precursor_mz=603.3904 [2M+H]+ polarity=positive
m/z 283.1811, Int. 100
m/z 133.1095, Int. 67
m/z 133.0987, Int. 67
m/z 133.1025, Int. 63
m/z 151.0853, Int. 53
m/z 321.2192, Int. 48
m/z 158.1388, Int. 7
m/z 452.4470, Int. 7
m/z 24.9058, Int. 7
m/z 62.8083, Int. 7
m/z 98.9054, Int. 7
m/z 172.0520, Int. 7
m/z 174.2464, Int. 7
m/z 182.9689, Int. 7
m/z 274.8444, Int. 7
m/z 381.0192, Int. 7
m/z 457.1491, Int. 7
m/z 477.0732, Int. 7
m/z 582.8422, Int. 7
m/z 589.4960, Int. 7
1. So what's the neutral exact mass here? 301.1903
2. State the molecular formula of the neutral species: C16H23N5O
3. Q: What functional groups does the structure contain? alcohol; tertiary amine; pyridine
4. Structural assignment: OCC1CCCCN(Cc2cn(Cc3cccnc3)nn2)C1
5. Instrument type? Bruker timsTOF Pro 2
6. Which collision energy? 20/40/60 eV combined
7. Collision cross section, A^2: 246.8
